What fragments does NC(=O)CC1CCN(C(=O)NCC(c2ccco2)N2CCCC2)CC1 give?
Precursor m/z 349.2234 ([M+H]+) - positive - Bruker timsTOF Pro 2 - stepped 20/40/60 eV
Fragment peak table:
81.070(21) "C6H9+", 82.066(44) "C5H8N+", 84.081(18) "C5H10N+", 109.065(19) "C7H9O+", 124.076(14) "C7H10NO+", 126.092(100) "C7H12NO+", 143.119(27) "C7H15N2O+", 152.072(43) "C8H10NO2+", 169.098(83) "C8H13N2O2+", 207.113(36) "C11H15N2O2+", 278.150(92) "C14H20N3O3+", 349.224(62) "C18H29N4O3+"
CCS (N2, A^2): 181.3
